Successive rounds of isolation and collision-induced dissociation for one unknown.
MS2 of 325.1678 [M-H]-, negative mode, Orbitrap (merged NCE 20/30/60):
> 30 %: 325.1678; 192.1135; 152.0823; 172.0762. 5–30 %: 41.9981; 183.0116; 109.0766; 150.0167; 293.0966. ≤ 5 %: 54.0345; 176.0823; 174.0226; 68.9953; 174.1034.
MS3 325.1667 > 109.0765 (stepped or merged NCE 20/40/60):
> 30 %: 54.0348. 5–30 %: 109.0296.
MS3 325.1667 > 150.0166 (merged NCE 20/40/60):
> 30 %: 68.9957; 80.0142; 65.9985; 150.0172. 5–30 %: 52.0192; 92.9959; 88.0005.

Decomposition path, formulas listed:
C18H21N4O2- -(C12H12N2O2)-> C6H9N2-
FORMULA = C18H22N4O2
SMILES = CCc1nn(C)cc1C(=O)NC1CCC(=O)NC1c1ccccc1
